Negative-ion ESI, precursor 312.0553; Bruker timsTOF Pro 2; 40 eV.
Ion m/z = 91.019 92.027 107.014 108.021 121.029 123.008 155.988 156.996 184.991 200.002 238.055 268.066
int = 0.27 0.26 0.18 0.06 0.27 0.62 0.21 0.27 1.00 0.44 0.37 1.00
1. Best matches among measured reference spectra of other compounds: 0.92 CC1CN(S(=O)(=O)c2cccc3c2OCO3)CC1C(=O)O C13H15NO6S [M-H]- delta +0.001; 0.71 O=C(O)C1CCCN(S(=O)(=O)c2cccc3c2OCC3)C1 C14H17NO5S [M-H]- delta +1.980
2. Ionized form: [M-H]-
3. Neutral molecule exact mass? 313.0620
4. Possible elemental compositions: C13H15NO6S (+1.8 ppm), C13H16Cl2F3N (+4.4 ppm), C9H9ClFN9O (+7.4 ppm); 63 CHNOPSFCl formulas within 10 ppm
5. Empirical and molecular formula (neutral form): C13H15NO6S
6. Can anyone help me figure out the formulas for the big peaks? 268.066 C12H14NO4S-; 200.002 C7H6NO4S-; 184.991 C7H5O4S-
7. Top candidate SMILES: O=C(O)C1CCCN(S(=O)(=O)c2cccc3c2OCO3)C1
